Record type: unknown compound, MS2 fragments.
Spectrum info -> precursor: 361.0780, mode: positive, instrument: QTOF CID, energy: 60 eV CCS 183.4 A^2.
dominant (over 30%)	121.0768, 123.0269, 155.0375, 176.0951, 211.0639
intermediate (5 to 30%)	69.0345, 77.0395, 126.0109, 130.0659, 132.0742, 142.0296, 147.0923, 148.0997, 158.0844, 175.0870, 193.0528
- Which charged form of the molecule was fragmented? [M+H]+
- What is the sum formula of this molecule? C18H17ClN2O2S
- Propose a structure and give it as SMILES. O=C(CSc1ccccc1)Nc1cc(N2CCCC2=O)ccc1Cl
